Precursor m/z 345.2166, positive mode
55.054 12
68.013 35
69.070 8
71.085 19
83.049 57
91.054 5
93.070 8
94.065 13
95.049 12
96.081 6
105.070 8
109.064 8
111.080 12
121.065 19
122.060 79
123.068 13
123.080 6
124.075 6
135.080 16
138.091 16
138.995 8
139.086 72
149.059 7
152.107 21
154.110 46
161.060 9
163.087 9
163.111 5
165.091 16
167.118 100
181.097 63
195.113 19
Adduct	[M+H]+
Candidate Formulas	C17H32ClF3O (-0.2 ppm), C15H29ClN6O (+0.5 ppm), C18H30F2N2S (-1.3 ppm), C20H28N2O3 (-1.9 ppm), C13H25FN8O2 (+2.5 ppm); 14 CHNOPSFCl formulas within 5 ppm
Formula	C20H28N2O3
Fragments	181.097 C9H13N2O2+, 167.118 C9H15N2O+, 154.110 C8H14N2O+, 152.107 C9H14NO+, 139.086 C7H11N2O+, 122.060 C7H8NO+, 83.049 C5H7O+, 68.013 C3H2NO+
Rdbe	8
Smiles	Cc1ccc(C(C)C)c(OCC(=O)NN=C2CC(=O)CC(C)(C)C2)c1
Name	N'-[(1Z)-3,3-dimethyl-5-oxocyclohexylidene]-2-[5-methyl-2-(propan-2-yl)phenoxy]acetohydrazide
Instrument	Orbitrap ID-X
Collision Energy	60% (normalized)
